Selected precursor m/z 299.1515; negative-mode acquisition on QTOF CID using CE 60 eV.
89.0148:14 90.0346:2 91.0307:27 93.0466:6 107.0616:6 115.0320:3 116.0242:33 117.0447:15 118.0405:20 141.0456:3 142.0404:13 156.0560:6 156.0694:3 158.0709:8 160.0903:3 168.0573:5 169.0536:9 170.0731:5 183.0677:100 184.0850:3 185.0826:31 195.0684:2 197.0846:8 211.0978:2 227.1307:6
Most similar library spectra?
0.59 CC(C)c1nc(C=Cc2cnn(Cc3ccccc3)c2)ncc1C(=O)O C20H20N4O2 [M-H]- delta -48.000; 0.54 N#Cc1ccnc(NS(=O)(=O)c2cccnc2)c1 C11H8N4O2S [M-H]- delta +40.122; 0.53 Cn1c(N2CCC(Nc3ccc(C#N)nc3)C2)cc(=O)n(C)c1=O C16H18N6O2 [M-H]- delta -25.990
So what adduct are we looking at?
[M-H]-
Provide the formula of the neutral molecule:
C16H20N4O2
Which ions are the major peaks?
117.0447 C7H5N2-; 91.0307 C5H3N2-; 89.0148 C5HN2-
Canonical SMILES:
CC(C)c1nc(C=Cc2cnn(C(C)C)c2)ncc1C(=O)O
